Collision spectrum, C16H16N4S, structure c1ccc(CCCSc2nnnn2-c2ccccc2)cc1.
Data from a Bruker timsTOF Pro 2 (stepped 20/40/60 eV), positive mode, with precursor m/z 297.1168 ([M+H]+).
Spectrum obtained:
Tall (above 30% of base peak): 91.0545, 123.0268, 151.0582. Medium (5-30%): 77.0386, 117.0702, 118.0531, 119.0598, 119.0860, 149.0425, 151.0329, 297.1176. Short (below 5%): 254.1006.
Ion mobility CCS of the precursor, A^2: 164.4
